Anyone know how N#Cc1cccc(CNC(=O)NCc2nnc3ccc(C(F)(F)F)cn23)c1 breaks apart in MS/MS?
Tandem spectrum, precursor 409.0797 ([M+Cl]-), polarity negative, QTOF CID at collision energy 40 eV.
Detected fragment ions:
small, <5%: 234.048
medium, 5-30%: 157.042, 166.024
large, >30%: 186.028 [C7H3F3N3-]
Ion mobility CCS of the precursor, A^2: 260.9
